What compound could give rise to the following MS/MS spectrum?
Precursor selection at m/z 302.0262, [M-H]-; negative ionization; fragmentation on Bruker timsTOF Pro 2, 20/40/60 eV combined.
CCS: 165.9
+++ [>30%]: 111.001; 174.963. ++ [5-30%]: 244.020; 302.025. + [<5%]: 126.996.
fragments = 244.020 C10H11ClNO2S-; 174.963 C6H4ClO2S-; 111.001 C6H4Cl-
formula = C12H14ClNO4S
groups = carboxylic acid, sulfonamide, benzene ring, aryl chloride
smiles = O=C(O)CN(CC1CC1)S(=O)(=O)c1ccc(Cl)cc1
